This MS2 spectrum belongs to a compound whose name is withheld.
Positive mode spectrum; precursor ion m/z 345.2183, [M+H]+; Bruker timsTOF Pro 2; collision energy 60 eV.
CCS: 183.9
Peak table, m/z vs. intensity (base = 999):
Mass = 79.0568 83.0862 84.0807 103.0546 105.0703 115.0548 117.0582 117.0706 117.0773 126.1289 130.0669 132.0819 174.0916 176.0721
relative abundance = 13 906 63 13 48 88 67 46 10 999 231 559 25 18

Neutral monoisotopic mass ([M+H]+): 345.2183 - 1.0073 = 344.2110 Da
Taking C20H28N2O3 from the 26 candidates at 10 ppm (+3.0 ppm error, RDBE 8).
Assigned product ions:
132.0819 C9H10N+, loss of C11H19NO3
130.0669 C9H8N+, loss of C11H21NO3
126.1289 C8H16N+, loss of C12H13NO3
117.0582 C8H7N+, loss of C12H22NO3
115.0548 C9H7+, loss of C11H22N2O3
84.0807 C5H10N+, loss of C15H19NO3
83.0862 C6H11+, loss of C14H18N2O3
Fragment-to-structure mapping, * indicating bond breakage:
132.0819 *C1CN(*)Cc2ccccc21
130.0669 *C1CN(*)Cc2ccccc21
126.1289 *CN(C)C1CCCCC1
83.0862 *C1CCCCC1
The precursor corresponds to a C20H28N2O3 species with structure CN(CCC(=O)N1Cc2ccccc2C(C(=O)O)C1)C1CCCCC1.
